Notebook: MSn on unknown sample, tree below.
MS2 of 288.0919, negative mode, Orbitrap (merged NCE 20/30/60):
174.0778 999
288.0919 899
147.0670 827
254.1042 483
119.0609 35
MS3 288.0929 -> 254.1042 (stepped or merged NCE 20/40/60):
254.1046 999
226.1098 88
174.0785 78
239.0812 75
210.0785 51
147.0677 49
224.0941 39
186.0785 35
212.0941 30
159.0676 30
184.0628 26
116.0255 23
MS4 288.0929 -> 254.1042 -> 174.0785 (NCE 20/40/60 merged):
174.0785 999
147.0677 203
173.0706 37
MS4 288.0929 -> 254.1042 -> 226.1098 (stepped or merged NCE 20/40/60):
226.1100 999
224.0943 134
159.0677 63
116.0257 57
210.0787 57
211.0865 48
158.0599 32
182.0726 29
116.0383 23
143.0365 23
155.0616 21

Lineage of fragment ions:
C13H14N5OS- -(H2S)-> C13H12N5O- -(C5H4O)-> C8H8N5-
C13H14N5OS- -(H2S)-> C13H12N5O- -(CO)-> C12H12N5-
1. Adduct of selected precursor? [M-H]-
2. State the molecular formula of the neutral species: C13H15N5OS
3. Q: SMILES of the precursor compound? Cc1nc(-c2ccnc(NC(=O)CC3CSC3)c2)n[nH]1
